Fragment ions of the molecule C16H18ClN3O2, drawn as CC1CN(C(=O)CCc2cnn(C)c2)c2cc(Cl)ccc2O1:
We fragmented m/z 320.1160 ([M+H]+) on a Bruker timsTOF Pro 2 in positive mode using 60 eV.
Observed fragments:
mz,intensity
68.049,42
95.061,999
109.076,57
120.045,155
149.084,90
154.006,26
Ion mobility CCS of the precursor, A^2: 181.2
